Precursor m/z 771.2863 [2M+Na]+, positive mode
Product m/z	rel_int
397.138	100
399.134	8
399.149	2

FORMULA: C17H24F2N2O3S
INSTRUMENT: Bruker timsTOF Pro 2
COLLISION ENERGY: 40 eV
CCS: 261.2
